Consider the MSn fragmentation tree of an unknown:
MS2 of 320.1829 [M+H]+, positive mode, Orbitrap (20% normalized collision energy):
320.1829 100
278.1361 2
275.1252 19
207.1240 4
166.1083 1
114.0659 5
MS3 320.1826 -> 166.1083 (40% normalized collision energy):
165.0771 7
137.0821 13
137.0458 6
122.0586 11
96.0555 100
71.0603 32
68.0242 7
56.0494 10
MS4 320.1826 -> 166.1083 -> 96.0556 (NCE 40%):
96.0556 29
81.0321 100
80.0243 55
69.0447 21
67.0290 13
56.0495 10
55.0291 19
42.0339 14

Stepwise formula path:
C14H22N7O2+ -(C7H10N2O2)-> C7H12N5+
What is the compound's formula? C14H21N7O2. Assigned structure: CCCOc1ccc(Oc2nc(NCC)nc(N(C)C)n2)nn1.
